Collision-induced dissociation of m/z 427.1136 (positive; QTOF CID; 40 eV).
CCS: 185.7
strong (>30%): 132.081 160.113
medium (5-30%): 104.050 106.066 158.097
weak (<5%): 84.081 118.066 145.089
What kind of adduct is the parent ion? [M+H]+. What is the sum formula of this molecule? C21H23BrN4O. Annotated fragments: 160.113 C11H14N+; 158.097 C11H12N+; 132.081 C9H10N+; 106.066 C7H8N+; 104.050 C7H6N+. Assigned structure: CN(Cc1nc(-c2cccc(Br)c2)no1)C1CCN(c2ccccc2)CC1.
